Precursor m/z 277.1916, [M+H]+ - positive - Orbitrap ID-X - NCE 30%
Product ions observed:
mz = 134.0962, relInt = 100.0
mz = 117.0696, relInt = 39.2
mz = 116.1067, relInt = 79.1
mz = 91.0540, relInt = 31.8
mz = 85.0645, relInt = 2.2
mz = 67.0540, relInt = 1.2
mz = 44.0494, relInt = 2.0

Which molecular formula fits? C16H24N2O2
What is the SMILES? CN(C(=O)C(N)CCc1ccccc1)C1CCOCC1
